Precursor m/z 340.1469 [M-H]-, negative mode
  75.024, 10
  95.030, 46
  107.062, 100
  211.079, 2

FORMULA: C19H20FN3O2
PRECURSOR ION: C19H19FN3O2-
GROUPS: amide, benzene ring, pyridine, piperidine, aryl fluoride
SMILES: Cc1cccc(NC(=O)C2CCCN(C(=O)c3cccc(F)c3)C2)n1
INSTRUMENT: Bruker timsTOF Pro 2
COLLISION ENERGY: 60 eV
CCS: 182.1
